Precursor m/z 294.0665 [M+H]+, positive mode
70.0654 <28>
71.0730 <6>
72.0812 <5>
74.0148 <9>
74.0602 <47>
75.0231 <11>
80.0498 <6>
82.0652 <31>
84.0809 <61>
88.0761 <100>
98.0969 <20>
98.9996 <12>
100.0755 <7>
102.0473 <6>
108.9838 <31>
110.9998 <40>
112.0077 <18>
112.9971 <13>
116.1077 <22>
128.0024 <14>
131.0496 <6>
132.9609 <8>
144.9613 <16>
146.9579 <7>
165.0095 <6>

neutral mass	293.0585
formula	C12H17Cl2NO3
fragments	110.9998 C6H4Cl+, 88.0761 C4H10NO+, 84.0809 C5H10N+, 82.0652 C5H8N+, 74.0602 C3H8NO+
rdbe	4
smiles	O(CC(O)CN(C)CCO)c1c(Cl)cccc1Cl
instrument	Bruker timsTOF Pro 2
collision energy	60 eV
ccs	159.6
